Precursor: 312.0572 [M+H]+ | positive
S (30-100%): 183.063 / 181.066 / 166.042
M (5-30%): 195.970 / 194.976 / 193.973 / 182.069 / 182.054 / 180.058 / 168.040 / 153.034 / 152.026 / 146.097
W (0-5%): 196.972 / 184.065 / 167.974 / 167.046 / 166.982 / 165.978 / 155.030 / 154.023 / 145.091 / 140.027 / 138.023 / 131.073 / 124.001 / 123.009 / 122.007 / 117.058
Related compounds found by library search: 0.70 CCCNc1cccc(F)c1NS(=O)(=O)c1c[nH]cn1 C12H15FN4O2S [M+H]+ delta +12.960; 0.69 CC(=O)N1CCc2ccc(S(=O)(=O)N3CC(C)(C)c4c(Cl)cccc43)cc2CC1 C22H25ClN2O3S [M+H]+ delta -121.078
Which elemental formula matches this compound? C13H14ClN3O2S
Which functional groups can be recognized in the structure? aniline nitrogen, sulfonamide, benzene ring, imidazole, aryl chloride
What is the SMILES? c1(Cl)ccc2c(c1)CCCCN2S(=O)(=O)c1c[nH]cn1
Which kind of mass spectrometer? Bruker timsTOF Pro 2
Which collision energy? 40 eV
CCS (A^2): 171.3
